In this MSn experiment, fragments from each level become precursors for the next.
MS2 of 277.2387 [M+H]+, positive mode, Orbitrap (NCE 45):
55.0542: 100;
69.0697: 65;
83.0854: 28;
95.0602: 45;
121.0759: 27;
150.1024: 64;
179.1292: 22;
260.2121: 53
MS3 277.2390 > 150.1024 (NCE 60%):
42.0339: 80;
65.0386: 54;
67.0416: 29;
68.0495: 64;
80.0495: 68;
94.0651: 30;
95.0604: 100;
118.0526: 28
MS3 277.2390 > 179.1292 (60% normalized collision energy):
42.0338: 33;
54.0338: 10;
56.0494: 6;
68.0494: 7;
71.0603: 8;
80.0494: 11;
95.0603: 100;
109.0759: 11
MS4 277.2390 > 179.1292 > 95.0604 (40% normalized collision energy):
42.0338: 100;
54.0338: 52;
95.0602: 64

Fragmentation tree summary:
C16H29N4+ -(C8H17N)-> C8H12N3+
C16H29N4+ -(C7H14)-> C9H15N4+ -(C4H8N2)-> C5H7N2+
1. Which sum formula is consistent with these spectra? C16H28N4
2. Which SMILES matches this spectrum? Cn1cc(C2CN(CCC(C)(C)C3CC3)CC2N)cn1
